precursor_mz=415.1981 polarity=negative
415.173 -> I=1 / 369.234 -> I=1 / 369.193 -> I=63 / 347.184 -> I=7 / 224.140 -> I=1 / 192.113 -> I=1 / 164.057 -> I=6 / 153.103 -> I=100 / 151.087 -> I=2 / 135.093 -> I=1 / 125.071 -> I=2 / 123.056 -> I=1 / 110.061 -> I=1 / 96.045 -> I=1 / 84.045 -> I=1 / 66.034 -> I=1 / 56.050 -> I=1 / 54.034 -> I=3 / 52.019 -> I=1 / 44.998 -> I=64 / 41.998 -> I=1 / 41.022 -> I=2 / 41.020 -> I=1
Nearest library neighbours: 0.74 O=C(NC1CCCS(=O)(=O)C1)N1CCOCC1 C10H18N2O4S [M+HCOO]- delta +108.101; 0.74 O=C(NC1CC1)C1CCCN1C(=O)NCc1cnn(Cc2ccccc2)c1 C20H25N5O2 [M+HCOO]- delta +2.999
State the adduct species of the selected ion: [M+HCOO]-
Computed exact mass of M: 370.2005
Possible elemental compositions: C17H30ClF3N2O (+0.1 ppm), C20H26N4O3 (-1.6 ppm), C19H30O7 (+2.0 ppm); 28 CHNOPSFCl formulas within 5 ppm
Composition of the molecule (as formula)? C20H26N4O3
Assign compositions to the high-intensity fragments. 369.193 C20H25N4O3-; 153.103 C8H13N2O-
Identify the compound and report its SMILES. O=C(NC1CC1)C1CCCN1C(=O)NCc1ccc(N2CCCC2=O)cc1
Instrument: Orbitrap ID-X
Which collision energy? merged NCE 15/20/60
